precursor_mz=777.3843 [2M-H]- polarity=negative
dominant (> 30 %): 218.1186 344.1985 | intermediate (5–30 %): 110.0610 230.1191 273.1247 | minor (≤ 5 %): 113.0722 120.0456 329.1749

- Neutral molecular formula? C20H27N3O5
- Give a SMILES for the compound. C1CCCN1C(=O)N1CCCC(C(=O)NC(C(=O)O)c2ccc(OC)cc2)C1
- Known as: 2-(4-methoxyphenyl)-2-{[1-(pyrrolidine-1-carbonyl)piperidin-3-yl]formamido}acetic acid
- Which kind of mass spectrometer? Bruker timsTOF Pro 2
- Which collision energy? 60 eV
- Collision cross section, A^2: 274.6
